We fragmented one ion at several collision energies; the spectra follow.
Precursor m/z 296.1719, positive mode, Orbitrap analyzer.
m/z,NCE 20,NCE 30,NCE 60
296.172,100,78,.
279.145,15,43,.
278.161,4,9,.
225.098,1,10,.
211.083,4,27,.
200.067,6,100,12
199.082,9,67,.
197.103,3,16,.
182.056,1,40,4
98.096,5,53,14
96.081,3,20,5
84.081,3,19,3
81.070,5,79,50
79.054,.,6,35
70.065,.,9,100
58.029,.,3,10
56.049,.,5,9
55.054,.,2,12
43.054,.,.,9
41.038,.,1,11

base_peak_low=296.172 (C13H22N5O3+); base_peak_high=70.065 (C4H8N+)
1. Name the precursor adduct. [M+H]+
2. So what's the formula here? C13H21N5O3
3. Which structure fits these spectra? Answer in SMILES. CCCc1[nH]nc(C(=O)N2CC(CN)CC2C)c1[N+](=O)[O-]
